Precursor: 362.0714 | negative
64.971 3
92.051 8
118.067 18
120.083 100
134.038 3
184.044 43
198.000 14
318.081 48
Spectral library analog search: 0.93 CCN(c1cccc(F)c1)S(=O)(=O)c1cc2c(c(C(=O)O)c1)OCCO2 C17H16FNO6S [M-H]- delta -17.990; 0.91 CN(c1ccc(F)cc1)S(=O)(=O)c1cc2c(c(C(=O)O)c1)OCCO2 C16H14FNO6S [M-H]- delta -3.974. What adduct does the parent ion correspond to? [M-H]-. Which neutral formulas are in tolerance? C12H20F3NO4S2 (+0.3 ppm), C10H23ClN3O5PS (+0.6 ppm), C17H17NO6S (+2.8 ppm), C12H24Cl2FN3S2 (+3.9 ppm), C9H13F4N5O6 (-4.2 ppm); 113 CHNOPSFCl formulas within 10 ppm. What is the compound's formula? C17H17NO6S. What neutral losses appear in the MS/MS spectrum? CO2 (carbon dioxide) to 318.081. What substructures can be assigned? carboxylic acid; aniline nitrogen; sulfonamide; benzene ring. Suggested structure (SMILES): CCN(c1ccccc1)S(=O)(=O)c1cc2c(c(C(=O)O)c1)OCCO2. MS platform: Bruker timsTOF Pro 2. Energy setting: stepped 20/40/60 eV. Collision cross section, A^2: 185.6.
